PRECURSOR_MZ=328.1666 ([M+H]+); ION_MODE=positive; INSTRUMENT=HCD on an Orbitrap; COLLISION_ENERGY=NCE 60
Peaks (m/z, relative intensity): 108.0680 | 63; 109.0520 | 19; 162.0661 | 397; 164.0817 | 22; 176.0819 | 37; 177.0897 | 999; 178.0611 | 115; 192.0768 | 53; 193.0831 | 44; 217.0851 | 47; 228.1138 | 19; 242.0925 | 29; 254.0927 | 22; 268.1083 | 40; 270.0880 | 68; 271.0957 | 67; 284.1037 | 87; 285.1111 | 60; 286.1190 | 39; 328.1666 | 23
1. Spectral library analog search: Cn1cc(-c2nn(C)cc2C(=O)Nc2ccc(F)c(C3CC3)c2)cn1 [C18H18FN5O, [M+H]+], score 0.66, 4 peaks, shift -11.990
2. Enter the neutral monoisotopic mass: 327.1583
3. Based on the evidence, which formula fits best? C18H21N3O3
4. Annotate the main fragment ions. 285.1111 C15H15N3O3+; 284.1037 C15H14N3O3+; 271.0957 C14H13N3O3+; 270.0880 C14H12N3O3+; 192.0768 C9H10N3O2+; 178.0611 C8H8N3O2+; 177.0897 C9H11N3O+; 162.0661 C8H8N3O+
5. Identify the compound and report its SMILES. CCCOc1cccc(Oc2cc3c(cc2N)n(C)c(=O)n3C)c1
